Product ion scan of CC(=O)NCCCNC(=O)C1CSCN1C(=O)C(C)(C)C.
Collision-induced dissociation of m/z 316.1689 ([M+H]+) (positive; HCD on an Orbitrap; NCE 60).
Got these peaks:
41.038 3 C3H5+
57.070 100 C4H9+
86.060 3 C4H8NO+
88.021 9 C3H6NS+
100.075 16 C5H10NO+
